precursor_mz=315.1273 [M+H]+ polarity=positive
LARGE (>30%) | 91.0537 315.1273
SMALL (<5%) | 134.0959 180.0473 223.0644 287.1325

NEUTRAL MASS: 314.1201
FORMULA: C16H18N4OS
FRAGMENTS: 287.1325 C15H19N4S+, 134.0959 C9H12N+, 91.0537 C7H7+
NEUTRAL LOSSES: CO (carbon monoxide) to 287.1325
RDBE: 10
SMILES: C1CN(c2nnc(C3CC3)s2)CC(=O)N1Cc1ccccc1
INSTRUMENT: Orbitrap ID-X
COLLISION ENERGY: NCE 20%
